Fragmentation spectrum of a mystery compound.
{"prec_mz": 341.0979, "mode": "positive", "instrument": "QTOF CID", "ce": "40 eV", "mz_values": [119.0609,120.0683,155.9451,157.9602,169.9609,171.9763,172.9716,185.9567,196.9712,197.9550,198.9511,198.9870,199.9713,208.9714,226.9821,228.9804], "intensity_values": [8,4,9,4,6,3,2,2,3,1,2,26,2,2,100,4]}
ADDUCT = [M+H]+
NEUTRAL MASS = 340.0899
PRECURSOR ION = C14H22BrN4O+
FRAGMENTS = 226.9821 C8H8BrN2O+, 198.9870 C7H8BrN2+, 155.9451 C5H3BrN+
FORMULA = C14H21BrN4O
RDBE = 6
GROUPS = amide; secondary amine; aniline nitrogen; pyridine; piperazine; aryl bromide
SMILES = c1(N(C)C)ncc(Br)cc1C(=O)N1CC(C)NC(C)C1
